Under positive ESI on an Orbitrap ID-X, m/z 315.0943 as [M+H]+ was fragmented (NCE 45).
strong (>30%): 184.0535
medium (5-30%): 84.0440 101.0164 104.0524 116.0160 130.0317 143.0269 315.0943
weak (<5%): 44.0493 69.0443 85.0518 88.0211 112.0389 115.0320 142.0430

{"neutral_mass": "314.0871", "precursor_ion": "C12H19N4O2S2+", "fragments": "184.0535 C7H10N3OS+; 143.0269 C5H7N2OS+; 142.0430 C5H8N3S+; 130.0317 C5H8NOS+; 116.0160 C4H6NOS+; 104.0524 C4H10NS+; 101.0164 C3H5N2S+; 84.0440 C4H6NO+", "formula": "C12H18N4O2S2", "rdbe": "6", "groups": "amide, aniline nitrogen, thioether, morpholine", "smiles": "Cc1nsc(N2CCOC(C(=O)N3CCSCC3)C2)n1"}
